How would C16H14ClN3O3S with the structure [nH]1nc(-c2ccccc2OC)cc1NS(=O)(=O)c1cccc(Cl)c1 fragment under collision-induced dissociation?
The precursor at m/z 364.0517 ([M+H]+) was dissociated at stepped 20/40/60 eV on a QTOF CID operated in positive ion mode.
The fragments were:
S, > 30 %: [364.052]
M, 5–30 %: [91.054,103.054,104.050,105.070,118.044,130.065,131.049,132.046,133.059,145.053,146.060,156.045,160.081,170.072,171.056,172.063,173.072,188.082,189.090]
CCS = 184.9
